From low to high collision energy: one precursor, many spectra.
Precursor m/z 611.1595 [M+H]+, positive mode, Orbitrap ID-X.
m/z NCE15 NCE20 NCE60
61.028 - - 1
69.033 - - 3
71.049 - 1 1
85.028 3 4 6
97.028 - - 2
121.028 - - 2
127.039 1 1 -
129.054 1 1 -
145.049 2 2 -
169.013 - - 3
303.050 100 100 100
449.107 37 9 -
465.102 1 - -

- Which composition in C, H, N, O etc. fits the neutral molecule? C27H30O16
- Compound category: Flavonoids
- Title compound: Sinocrassoside C1
- Suggested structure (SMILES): C1(O)C(O)C(C)OC(Oc2cc(O)c3c(=O)c(OC4OC(CO)C(O)C(O)C4O)c(-c4ccc(O)cc4)oc3c2O)C1O
